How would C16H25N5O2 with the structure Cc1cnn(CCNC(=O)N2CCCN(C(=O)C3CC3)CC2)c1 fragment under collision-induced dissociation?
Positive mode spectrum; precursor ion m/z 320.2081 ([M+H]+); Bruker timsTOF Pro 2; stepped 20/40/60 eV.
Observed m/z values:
m/z abundance
320.208 140
238.155 168
169.134 999
152.083 896
127.087 59
126.092 151
113.072 65
109.077 242
101.108 227
84.081 37
83.061 60
70.029 33
69.034 57
CCS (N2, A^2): 171.2
